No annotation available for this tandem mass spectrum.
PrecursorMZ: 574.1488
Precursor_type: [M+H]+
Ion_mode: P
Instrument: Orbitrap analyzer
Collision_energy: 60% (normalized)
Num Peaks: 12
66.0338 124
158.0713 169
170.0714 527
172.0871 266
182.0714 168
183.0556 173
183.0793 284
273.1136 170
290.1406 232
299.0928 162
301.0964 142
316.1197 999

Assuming [M+H]+, what neutral mass results? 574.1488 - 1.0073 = 573.1415 Da.
Mass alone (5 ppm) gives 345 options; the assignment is C25H22F3N7O4S, error +1.6 ppm, RDBE 17.
Assigned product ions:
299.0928 C18H11N4O+, loss of C7H12F3N3O3S
273.1136 C17H13N4+, loss of C8H10F3N3O4S
182.0714 C11H8N3+, loss of C14H15F3N4O4S
172.0871 C10H10N3+, loss of C15H13F3N4O4S
170.0714 C10H8N3+, loss of C15H15F3N4O4S
Result: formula C25H22F3N7O4S, SMILES CN(c1ccc(NC(=O)Nc2ccc(OC(F)(F)F)cc2)cc1)c1ccnc(Nc2cccc(S(N)(=O)=O)c2)n1
